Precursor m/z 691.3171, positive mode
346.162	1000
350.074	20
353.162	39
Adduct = [2M+H]+
Formula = C17H22F3NO3
Precursor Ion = C34H45F6N2O6+
Fragments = 346.162 C17H23F3NO3+
Instrument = Bruker timsTOF Pro 2
Collision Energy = 20 eV
Ccs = 249.0
